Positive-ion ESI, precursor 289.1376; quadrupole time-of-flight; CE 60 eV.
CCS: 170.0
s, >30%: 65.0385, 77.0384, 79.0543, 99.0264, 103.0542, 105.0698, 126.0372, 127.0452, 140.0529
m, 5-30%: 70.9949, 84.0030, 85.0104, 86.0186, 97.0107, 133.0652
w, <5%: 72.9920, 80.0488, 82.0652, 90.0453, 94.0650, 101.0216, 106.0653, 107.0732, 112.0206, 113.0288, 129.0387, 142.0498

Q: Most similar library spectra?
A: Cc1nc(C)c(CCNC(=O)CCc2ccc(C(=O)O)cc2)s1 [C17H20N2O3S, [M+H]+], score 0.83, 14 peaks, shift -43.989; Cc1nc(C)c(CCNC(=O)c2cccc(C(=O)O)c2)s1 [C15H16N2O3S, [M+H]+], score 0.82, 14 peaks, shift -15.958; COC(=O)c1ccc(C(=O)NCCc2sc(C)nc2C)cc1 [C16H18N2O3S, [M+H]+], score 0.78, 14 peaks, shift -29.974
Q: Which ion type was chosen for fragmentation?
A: [M+H]+
Q: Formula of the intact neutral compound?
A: C16H20N2OS
Q: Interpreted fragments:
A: 140.0529 C7H10NS+; 127.0452 C6H9NS+; 126.0372 C6H8NS+; 79.0543 C6H7+; 77.0384 C6H5+
Q: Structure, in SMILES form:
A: CCc1ccc(C(=O)NCCc2sc(C)nc2C)cc1
Q: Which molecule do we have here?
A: N-[2-(2,4-dimethyl-1,3-thiazol-5-yl)ethyl]-4-ethylbenzamide
